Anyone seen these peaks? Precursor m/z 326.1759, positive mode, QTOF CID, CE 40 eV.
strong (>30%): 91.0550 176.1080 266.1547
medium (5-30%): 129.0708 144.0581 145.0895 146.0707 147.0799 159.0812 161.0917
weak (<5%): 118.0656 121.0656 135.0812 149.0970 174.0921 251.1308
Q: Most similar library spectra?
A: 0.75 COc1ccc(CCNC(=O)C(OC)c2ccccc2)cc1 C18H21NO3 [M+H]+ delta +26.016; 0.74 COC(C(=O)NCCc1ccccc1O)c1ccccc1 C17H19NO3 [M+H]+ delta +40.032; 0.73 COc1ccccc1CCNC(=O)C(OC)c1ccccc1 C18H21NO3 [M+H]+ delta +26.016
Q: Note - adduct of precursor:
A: [M+H]+
Q: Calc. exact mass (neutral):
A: 325.1678
Q: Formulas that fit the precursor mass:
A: C20H23NO3 (+2.6 ppm), C12H27N3O5S (+4.6 ppm), C15H29F2NS2 (-7.1 ppm); 29 CHNOPSFCl formulas within 10 ppm
Q: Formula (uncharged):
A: C20H23NO3
Q: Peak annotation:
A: 266.1547 C18H20NO+, 176.1080 C11H14NO+, 159.0812 C11H11O+, 147.0799 C10H11O+, 145.0895 C10H11N+, 144.0581 C10H8O+, 129.0708 C10H9+, 91.0550 C7H7+
Q: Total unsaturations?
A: 10
Q: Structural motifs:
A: amide; methoxy; benzene ring
Q: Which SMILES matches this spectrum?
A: COc1ccc2c(c1)CCN(C(=O)C(OC)c1ccccc1)CC2
